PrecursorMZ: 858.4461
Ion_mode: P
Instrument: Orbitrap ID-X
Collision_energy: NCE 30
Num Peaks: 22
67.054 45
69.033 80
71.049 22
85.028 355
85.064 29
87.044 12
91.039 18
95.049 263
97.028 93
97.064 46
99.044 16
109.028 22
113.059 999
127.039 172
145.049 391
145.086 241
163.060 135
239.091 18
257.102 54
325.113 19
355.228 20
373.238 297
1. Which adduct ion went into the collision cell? [M+NH4]+
2. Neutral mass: 840.4144
3. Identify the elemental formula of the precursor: C42H68NO17+
4. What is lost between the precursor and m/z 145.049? C36H59NO13
5. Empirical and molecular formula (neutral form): C42H64O17
6. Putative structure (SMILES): C1(O)C(COC2OC(CO)C(O)C(O)C2O)OC(OC2C(C)OC(OC3CCC4(C)C(CCC56CCC(C7=CC(=O)OC7)C(C)(CCC54)C6=O)C3)CC2OC)C(O)C1O
